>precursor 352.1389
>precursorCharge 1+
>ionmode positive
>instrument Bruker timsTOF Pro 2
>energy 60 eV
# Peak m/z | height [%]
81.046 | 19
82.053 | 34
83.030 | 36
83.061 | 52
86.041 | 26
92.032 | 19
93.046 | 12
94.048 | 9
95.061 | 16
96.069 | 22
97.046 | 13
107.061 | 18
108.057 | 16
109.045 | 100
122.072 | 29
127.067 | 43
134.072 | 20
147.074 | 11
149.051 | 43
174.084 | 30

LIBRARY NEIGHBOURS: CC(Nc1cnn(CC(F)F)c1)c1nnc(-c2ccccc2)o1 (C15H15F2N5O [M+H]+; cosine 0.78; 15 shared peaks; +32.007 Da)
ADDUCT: [M+H]+
CANDIDATE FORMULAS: C16H16F3N5O (+2.6 ppm), C16H24F3NS2 (+4.0 ppm), C10H19ClFN9O2 (-5.1 ppm), C15H20F3NO5 (+6.5 ppm), C16H22N3O4P (-9.0 ppm); 64 CHNOPSFCl formulas within 10 ppm
FORMULA: C16H16F3N5O
DIAGNOSTIC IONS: 109.045 = fluorobenzyl
SMILES: Cc1ccc(-c2noc(C(C)Nc3cnn(CC(F)F)c3)n2)cc1F
